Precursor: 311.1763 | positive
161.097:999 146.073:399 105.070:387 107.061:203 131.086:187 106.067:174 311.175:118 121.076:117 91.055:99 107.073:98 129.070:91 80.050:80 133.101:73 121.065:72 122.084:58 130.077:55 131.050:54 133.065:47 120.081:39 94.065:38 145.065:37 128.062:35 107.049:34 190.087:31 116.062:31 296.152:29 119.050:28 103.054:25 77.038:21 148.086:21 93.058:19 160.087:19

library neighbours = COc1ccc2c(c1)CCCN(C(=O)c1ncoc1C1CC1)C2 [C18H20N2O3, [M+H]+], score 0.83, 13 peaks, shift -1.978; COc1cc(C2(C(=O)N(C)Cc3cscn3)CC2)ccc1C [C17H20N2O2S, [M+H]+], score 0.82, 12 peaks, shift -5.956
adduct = [M+H]+
candidate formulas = C17H27O3P (-2.4 ppm), C19H22N2O2 (+2.9 ppm), C11H26N4O4S (+5.0 ppm); 25 CHNOPSFCl formulas within 10 ppm
formula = C19H22N2O2
rdbe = 10
smiles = COc1cc(C2(C(=O)NC(C)c3ccncc3)CC2)ccc1C
instrument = Bruker timsTOF Pro 2
collision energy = 40 eV
ccs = 184.7
